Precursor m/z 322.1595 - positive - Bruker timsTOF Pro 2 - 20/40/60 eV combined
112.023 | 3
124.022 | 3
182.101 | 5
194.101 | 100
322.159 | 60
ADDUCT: [M+H]+
FORMULA: C16H23N3O2S
FRAGMENTS: 194.101 C11H16NS+; 182.101 C10H16NS+; 124.022 C6H6NS+; 112.023 C5H6NS+
SMILES: O=C1CCC(C(=O)NCCc2nc(C3CCCCC3)cs2)N1
NAME: N-[2-(4-cyclohexyl-1,3-thiazol-2-yl)ethyl]-5-oxopyrrolidine-2-carboxamide
